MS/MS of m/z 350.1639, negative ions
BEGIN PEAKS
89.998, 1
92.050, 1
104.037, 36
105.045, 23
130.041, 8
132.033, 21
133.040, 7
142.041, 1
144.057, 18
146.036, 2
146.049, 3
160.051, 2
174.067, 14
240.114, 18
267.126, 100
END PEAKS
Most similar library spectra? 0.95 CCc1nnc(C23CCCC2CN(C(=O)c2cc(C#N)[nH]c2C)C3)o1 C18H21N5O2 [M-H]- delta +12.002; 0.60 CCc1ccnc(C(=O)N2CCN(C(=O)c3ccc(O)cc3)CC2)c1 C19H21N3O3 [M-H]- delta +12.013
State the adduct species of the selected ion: [M-H]-
What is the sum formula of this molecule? C19H21N5O2
Interpret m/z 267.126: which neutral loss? C4H5NO
Molecular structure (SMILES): Cc1[nH]c(C#N)cc1C(=O)N1CC2CCCC2(c2nnc(C3CC3)o2)C1
Instrument: Bruker timsTOF Pro 2
Which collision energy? 60 eV
Collision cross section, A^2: 187.9
